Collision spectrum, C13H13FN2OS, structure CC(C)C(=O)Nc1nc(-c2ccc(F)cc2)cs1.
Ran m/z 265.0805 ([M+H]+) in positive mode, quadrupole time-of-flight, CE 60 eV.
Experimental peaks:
major [over 30%]	109.045
moderate [5 to 30%]	153.017; 135.048; 124.056; 195.039; 83.030; 152.010; 168.028
minor [up to 5%]	141.017; 107.029; 122.040; 108.037
CCS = 159.4
